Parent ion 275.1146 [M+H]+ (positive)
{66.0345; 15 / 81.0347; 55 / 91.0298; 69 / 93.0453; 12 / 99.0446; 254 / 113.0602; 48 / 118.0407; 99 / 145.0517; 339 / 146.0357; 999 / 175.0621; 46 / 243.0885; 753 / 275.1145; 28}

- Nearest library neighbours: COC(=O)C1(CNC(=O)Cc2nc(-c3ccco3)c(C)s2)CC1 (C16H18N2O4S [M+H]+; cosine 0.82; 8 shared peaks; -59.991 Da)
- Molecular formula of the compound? C13H14N4O3
- For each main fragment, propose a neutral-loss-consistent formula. 243.0885 C12H11N4O2+; 146.0357 C7H4N3O+; 145.0517 C7H5N4+
- Canonical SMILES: O=C(NCC1(C(=O)OC)CC1)c1cc2ncccn2n1
- MS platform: Bruker timsTOF Pro 2
- Energy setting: 20/40/60 eV combined
- Collision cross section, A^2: 161.3
